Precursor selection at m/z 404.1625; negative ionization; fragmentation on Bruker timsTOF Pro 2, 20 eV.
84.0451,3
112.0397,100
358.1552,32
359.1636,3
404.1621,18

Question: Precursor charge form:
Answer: [M+HCOO]-
Question: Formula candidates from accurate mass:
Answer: C19H22FN3O3 (-0.6 ppm), C14H31ClFN3S2 (+3.1 ppm), C13H28F2N3O2PS (+9.8 ppm); 65 CHNOPSFCl formulas within 10 ppm
Question: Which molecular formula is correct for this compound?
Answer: C19H22FN3O3
Question: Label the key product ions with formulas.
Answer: 358.1552 C19H21FN3O3-; 112.0397 C5H6NO2-
Question: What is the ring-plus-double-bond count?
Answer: 10
Question: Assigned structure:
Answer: CNC(=O)C1CC(=O)N(C2CN(C(=O)C3(c4ccc(F)cc4)CC3)C2)C1
